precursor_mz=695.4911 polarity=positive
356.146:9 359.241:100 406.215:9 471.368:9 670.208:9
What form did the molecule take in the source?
[2M+Na]+
Neutral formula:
C18H32N4O2
Instrument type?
Bruker timsTOF Pro 2
Which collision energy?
20 eV
CCS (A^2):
257.1
